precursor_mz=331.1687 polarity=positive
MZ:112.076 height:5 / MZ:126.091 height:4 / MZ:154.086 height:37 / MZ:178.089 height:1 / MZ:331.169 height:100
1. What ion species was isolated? [M+H]+
2. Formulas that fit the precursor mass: C15H26N2O4S (+0.3 ppm), C16H19FN6O (+3.0 ppm), C12H27FN2O5S (-3.2 ppm), C10H21F3N6O3 (-3.9 ppm); 23 CHNOPSFCl formulas within 5 ppm
3. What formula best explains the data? C15H26N2O4S
4. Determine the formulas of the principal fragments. 154.086 C8H12NO2+; 126.091 C7H12NO+; 112.076 C6H10NO+
5. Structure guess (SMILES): CC(=O)N1CCCC(C(=O)N2CCC(C)(C)S(=O)(=O)CC2)C1
6. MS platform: Orbitrap ID-X
7. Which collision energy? NCE 20
